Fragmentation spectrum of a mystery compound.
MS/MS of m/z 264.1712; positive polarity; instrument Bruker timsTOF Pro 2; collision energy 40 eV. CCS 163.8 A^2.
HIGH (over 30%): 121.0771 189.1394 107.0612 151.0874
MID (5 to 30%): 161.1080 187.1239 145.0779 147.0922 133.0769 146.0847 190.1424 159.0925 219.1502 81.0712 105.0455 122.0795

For [M+H]+ the neutral molecule weighs 264.1712 - 1.0073 = 263.1639.
7 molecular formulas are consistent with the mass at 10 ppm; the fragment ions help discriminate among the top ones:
C14H21N3O2 +2.1 ppm, 91%
C11H22FN3O3 -2.3 ppm, 11%
C9H22ClN7 +5.3 ppm, 11%
C7H18FN9O +7.9 ppm, 63%
Most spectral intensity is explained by C14H21N3O2; it sits at +2.1 ppm with RDBE 6.
Product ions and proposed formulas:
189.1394 C12H17N2+, loss of C2H5NO2
187.1239 C12H15N2+, loss of C2H7NO2
161.1080 C10H13N2+, loss of C4H9NO2
147.0922 C9H11N2+, loss of C5H11NO2
145.0779 C9H9N2+, loss of C5H13NO2
121.0771 C7H9N2+, loss of C7H13NO2
107.0612 C6H7N2+, loss of C8H15NO2
What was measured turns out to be COCC1CCCN(c2ccnc(C(N)=O)c2)CC1, i.e. C14H21N3O2.
Stereoisomers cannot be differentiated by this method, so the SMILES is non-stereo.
